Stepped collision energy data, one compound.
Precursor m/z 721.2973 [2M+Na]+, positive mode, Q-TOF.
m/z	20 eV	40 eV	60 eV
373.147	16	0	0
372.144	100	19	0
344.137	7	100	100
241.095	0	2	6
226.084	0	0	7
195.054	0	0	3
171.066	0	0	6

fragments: 372.144 C19H19N5NaO2+
formula: C19H19N5O2
smiles: COc1ccc2c(c1)CCN2C(=O)C(C)n1nnc(-c2ccccc2)n1
